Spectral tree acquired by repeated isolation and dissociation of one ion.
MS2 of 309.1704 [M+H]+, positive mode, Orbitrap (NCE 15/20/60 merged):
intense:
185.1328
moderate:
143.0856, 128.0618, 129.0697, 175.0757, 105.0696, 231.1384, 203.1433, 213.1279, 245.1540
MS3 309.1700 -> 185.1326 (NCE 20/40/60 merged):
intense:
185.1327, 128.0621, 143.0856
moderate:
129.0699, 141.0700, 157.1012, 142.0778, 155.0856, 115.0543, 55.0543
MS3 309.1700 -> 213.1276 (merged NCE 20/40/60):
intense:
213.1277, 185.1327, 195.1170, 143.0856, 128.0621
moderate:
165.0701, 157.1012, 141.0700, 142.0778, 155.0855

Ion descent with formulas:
C17H25O5+ -(C3H8O5)-> C14H17+
C17H25O5+ -(C2H8O4)-> C15H17O+
1. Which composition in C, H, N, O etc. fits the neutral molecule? C17H24O5
2. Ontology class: Lipids and lipid-like molecules > Prenol lipids > Terpene lactones
3. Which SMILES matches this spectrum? C=C1C(=O)OC2CC(C)=C(C(C)CCCOC(C)=O)C(O)C12
4. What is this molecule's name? Inulicin
